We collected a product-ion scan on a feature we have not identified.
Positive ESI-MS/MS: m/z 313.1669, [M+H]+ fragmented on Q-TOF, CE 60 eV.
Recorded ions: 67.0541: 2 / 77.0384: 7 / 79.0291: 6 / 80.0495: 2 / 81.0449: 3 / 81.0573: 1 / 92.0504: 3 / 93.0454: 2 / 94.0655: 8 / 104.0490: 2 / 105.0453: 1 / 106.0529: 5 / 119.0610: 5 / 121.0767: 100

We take [M+H]+, so the intact neutral weighs 313.1669 - 1.0073 = 312.1596 Da.
Mass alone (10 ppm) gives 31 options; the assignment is C17H20N4O2, error +3.2 ppm, RDBE 10.
Explaining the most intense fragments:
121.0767 C7H9N2+, loss of C10H12N2O2
119.0610 C7H7N2+, loss of C10H14N2O2
106.0529 C6H6N2+, loss of C11H15N2O2
92.0504 C6H6N+, loss of C11H15N3O2
79.0291 C4H3N2+, loss of C13H18N2O2
77.0384 C6H5+, loss of C11H16N4O2; phenyl
Substructures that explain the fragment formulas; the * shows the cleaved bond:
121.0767 *Cc1cnn2c1CCC2
119.0610 *Cc1cnn2c1CCC2
106.0529 *c1cnn2c1CCC2
So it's COCCc1ccc2oc(NCc3cnn4c3CCC4)nc2c1, which fits C17H20N4O2.
